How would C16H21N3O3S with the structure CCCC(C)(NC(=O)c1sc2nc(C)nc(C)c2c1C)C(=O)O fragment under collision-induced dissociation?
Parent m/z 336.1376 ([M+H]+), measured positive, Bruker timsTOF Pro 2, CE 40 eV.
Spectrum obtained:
86.097 10%;
136.023 3%;
177.049 58%;
179.045 3%;
179.065 22%;
205.044 100%;
207.050 13%;
222.070 77%;
223.067 15%;
224.066 5%;
290.132 25%;
292.141 6%;
336.138 7%
Collision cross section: 183.6
